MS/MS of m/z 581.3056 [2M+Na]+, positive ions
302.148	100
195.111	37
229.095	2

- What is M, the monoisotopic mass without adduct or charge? 279.1583
- Molecular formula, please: C14H21N3O3
- Which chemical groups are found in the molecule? amide; alcohol; piperidine
- Elucidated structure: CNC(=O)CC1(O)CCCN(C(=O)c2[nH]ccc2C)C1
- Instrument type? Bruker timsTOF Pro 2
- CE: stepped 20/40/60 eV
- Collision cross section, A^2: 227.7
